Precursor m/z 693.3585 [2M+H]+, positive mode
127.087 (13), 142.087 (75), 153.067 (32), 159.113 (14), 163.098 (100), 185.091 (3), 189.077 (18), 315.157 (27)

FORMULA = C16H22N6O3
FRAGMENTS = 163.098 C8H11N4+; 153.067 C7H9N2O2+; 142.087 C7H12NO2+
RDBE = 9
SMILES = COC(=O)N1CCCC(NC(=O)Nc2cnc3c(c2)c(C)nn3C)C1
INSTRUMENT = Bruker timsTOF Pro 2
COLLISION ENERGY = 60 eV
CCS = 255.1
